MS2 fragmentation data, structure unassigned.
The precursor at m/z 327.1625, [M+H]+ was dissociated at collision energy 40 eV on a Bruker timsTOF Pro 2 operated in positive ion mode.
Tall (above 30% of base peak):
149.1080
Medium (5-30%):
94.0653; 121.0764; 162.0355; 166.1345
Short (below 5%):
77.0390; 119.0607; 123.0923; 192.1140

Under [M+H]+, neutral M equals 327.1625 - 1.0073 = 326.1552 Da.
Neutral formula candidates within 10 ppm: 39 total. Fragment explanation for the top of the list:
C15H20F2N4O2 -0.6 ppm, 100%
C16H24FN2O2P -2.2 ppm, 100%
C18H19FN4O +2.9 ppm, 100%
C10H18N10O3 -3.4 ppm, 100%
C11H16F2N10 +7.6 ppm, 100%
Fragment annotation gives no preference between C18H19FN4O and C10H18N10O3; C18H19FN4O is the formula (+2.9 ppm, RDBE 11).
Here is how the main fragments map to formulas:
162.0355 C9H5FNO+, loss of C9H15N3
121.0764 C7H9N2+, loss of C11H11FN2O
94.0653 C6H8N+, loss of C12H12FN3O
All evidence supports C18H19FN4O with the connectivity CCn1ncc2c1CCCC2NC(=O)c1cc2cc(F)ccc2[nH]1.
